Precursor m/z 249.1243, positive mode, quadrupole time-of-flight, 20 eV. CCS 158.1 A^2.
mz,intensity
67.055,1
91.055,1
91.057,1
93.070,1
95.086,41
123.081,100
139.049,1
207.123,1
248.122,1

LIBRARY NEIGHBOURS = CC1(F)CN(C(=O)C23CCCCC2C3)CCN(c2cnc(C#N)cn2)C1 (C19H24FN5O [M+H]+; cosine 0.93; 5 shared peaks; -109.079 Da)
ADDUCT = [M+H-H2O]+
CANDIDATE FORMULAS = C10H19FN2O5 (-0.8 ppm), C14H14N6 (-1.5 ppm), C13H18N2O4 (+3.5 ppm), C14H19FN2S (+8.6 ppm); 16 CHNOPSFCl formulas within 10 ppm
FORMULA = C13H18N2O4
FRAGMENTS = 123.081 C8H11O+; 95.086 C7H11+
SMILES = Cc1cc(C(=O)NC2CCCCCC2C(=O)O)on1
